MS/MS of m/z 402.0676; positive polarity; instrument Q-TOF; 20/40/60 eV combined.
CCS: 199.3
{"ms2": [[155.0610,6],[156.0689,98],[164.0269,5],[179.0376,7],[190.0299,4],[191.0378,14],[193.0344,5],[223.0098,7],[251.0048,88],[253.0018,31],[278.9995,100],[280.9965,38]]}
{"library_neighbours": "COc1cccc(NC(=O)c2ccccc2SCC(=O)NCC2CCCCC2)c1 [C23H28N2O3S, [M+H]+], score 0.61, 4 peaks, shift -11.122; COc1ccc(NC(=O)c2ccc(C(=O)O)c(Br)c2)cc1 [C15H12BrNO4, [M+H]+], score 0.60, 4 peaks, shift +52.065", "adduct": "[M+H]+", "formula": "C19H16ClN3O3S", "fragments": "278.9995 C12H8ClN2O2S+; 251.0048 C11H8ClN2OS+; 223.0098 C10H8ClN2S+; 179.0376 C9H8ClN2+; 155.0610 C10H7N2+", "smiles": "COc1cccc(NC(=O)CSc2nccn(-c3cccc(Cl)c3)c2=O)c1", "name": "2-{[4-(3-chlorophenyl)-3-oxo-3,4-dihydropyrazin-2-yl]sulfanyl}-N-(3-methoxyphenyl)acetamide"}
